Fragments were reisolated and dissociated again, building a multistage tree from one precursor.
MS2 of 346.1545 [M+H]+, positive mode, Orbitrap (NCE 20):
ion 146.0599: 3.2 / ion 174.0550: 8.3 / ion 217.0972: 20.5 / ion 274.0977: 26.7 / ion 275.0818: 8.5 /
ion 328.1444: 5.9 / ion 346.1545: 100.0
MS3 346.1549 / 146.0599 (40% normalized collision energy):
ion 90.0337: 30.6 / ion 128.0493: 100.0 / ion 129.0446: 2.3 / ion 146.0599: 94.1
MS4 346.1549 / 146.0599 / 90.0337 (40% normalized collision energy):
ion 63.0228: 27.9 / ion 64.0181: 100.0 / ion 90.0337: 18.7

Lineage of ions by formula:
C21H20N3O2+, minus C12H12N2O gives C9H8NO+, minus C3H4O gives C6H4N+
Question: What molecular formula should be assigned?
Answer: C21H19N3O2
Question: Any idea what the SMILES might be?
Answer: CCC1COC(c2ccccc2NC(=O)c2ccc3ccccc3n2)=N1
